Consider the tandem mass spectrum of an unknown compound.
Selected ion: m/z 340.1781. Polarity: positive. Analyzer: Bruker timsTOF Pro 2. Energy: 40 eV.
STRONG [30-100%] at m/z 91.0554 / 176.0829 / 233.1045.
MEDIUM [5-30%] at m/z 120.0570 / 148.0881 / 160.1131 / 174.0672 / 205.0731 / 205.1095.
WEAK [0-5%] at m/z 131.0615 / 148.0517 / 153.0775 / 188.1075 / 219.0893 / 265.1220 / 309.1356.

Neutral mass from [M+H]+: 340.1781 - 1.0073 = 339.1708 Da.
Elemental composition C18H21N5O2 (+3.8 ppm, RDBE 11), picked from 31 formulas within 10 ppm.
Annotated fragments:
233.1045 C11H13N4O2+, loss of C7H9N
205.1095 C10H13N4O+, loss of C8H9NO
176.0829 C9H10N3O+, loss of C9H12N2O
160.1131 C11H14N+, loss of C7H8N4O2
91.0554 C7H7+, loss of C11H15N5O2; benzyl/tropylium
Fragmentation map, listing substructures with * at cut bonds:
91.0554 *Cc1ccccc1
Structure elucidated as CNC(=O)c1ccc(NC2CCCN(Cc3ccccc3)C2=O)nn1; its formula is C18H21N5O2.
